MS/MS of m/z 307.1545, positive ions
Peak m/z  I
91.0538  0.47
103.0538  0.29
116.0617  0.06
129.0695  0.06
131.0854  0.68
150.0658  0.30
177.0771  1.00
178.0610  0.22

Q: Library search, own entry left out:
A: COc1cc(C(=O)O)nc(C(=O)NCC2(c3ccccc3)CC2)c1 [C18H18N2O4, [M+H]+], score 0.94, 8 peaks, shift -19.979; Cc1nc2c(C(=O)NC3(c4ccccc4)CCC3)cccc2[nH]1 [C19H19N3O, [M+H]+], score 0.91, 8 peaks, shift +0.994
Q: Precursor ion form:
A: [M+H]+
Q: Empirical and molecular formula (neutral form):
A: C18H18N4O
Q: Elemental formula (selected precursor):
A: C18H19N4O+
Q: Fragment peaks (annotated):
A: 177.0771 C8H9N4O+, 131.0854 C10H11+, 129.0695 C10H9+, 116.0617 C9H8+, 103.0538 C8H7+, 91.0538 C7H7+
Q: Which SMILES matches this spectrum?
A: Cn1cnc2c(C(=O)NC3(c4ccccc4)CCC3)ccnc21
Q: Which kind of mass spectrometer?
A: Orbitrap ID-X
Q: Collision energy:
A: stepped or merged NCE 15/20/60
